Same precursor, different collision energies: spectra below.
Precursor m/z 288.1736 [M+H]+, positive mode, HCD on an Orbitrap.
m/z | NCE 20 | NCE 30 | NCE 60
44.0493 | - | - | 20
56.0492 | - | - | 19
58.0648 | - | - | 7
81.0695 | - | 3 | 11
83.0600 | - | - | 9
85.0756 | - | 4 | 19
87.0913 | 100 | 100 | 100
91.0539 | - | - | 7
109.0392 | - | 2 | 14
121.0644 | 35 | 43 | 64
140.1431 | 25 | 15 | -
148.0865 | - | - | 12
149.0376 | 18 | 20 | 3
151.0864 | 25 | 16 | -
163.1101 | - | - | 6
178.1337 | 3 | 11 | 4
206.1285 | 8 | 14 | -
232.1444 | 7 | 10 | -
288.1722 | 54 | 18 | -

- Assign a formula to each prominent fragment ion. 149.0376 C4H9N2O2S+, 140.1431 C9H18N+, 87.0913 C4H11N2+, 85.0756 C4H9N2+, 81.0695 C6H9+, 56.0492 C3H6N+, 44.0493 C2H6N+
- Anyone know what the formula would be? C13H25N3O2S
- Structure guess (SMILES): O=S(=O)(N1CCNCC1)N1CCCCC1C1CCC1
